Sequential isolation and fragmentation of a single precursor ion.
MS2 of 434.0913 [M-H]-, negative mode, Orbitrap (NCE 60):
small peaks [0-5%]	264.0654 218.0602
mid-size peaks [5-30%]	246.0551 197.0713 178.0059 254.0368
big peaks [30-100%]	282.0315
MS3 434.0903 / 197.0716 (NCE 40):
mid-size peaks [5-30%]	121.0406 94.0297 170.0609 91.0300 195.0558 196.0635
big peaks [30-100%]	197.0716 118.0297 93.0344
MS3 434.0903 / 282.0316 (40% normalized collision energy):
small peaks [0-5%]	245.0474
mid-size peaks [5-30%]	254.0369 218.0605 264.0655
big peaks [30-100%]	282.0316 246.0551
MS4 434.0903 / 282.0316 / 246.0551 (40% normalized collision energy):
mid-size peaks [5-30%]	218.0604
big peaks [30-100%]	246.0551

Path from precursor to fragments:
C23H17ClN3O4-, minus C11H8ClNO3 gives C12H9N2O-
1. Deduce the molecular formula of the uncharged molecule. C23H18ClN3O4
2. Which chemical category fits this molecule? Organoheterocyclic compounds > Quinolines and derivatives > Hydroxyquinolines
3. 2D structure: O=C(O)COc1ccccc1C(Nc1ccccn1)c1cc(Cl)c2cccnc2c1O
4. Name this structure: Mcl1-IN-1
